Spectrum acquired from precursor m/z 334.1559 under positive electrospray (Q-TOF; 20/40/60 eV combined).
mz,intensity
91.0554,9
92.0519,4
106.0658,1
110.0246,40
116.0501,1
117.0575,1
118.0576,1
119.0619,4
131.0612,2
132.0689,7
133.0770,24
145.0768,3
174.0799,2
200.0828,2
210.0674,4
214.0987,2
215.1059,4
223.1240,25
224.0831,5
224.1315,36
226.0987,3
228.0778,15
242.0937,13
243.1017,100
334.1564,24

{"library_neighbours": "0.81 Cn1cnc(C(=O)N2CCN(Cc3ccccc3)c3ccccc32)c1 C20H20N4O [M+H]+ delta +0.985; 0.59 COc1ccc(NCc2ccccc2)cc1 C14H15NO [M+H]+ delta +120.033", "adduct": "[M+H]+", "formula": "C20H19N3O2", "smiles": "Cc1ocnc1C(=O)N1CCN(Cc2ccccc2)c2ccccc21"}
